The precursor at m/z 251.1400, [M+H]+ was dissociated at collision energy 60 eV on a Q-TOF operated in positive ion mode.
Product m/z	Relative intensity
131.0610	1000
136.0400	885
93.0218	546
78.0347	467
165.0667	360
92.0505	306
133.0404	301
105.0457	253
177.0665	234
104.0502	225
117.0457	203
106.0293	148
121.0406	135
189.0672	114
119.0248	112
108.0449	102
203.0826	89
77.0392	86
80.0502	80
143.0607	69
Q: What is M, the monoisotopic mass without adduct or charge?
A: 250.1317
Q: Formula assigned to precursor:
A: C13H19N2O3+
Q: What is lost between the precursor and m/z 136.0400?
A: C6H13NO
Q: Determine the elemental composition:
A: C13H18N2O3
Q: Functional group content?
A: ester, methoxy, aniline nitrogen, pyridine, piperidine
Q: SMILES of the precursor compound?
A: COC(=O)c1ccc(N2CCC(OC)CC2)nc1
